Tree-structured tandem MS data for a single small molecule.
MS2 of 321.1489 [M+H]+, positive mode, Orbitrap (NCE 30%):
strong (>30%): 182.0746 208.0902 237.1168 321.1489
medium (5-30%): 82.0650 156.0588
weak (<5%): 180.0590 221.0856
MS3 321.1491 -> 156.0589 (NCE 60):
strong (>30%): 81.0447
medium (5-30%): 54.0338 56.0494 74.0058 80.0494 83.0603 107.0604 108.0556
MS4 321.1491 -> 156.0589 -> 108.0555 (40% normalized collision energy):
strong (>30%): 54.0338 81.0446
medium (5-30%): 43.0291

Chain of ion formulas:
C14H21N6OS+ -(C8H11N3O)-> C6H10N3S+ -(CH4S)-> C5H6N3+
Q: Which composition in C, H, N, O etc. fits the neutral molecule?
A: C14H20N6OS
Q: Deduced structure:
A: n1oc(C)nc1CN1CCN(c2nc(SC)ncc2C)CC1
Q: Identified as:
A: 5-methyl-4-{4-[(5-methyl-1,2,4-oxadiazol-3-yl)methyl]piperazin-1-yl}-2-(methylsulfanyl)pyrimidine
